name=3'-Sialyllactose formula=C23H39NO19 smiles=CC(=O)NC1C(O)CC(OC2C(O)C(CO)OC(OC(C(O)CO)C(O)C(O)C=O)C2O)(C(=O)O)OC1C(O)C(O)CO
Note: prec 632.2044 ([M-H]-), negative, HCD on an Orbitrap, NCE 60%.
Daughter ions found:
#1 (55.0183,15%)
#2 (58.0292,13%)
#3 (59.0132,23%)
#4 (71.0132,18%)
#5 (73.0287,9%)
#6 (83.0132,23%)
#7 (85.0287,13%)
#8 (87.0080,100%)
#9 (95.0132,7%)
#10 (97.0287,8%)
#11 (98.0604,12%)
#12 (100.0398,19%)
#13 (101.0237,13%)
#14 (108.0452,7%)
#15 (112.0396,11%)
#16 (113.0237,22%)
#17 (126.0551,28%)
#18 (138.0554,11%)
#19 (142.0499,15%)
#20 (168.0652,10%)
